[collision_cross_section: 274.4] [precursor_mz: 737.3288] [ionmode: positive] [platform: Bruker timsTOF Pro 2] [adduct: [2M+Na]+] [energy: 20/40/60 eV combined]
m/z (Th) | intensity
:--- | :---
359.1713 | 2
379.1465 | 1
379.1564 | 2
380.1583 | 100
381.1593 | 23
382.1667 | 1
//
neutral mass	357.1689
formula	C19H23N3O4
fragments	380.1583 C19H23N3NaO4+
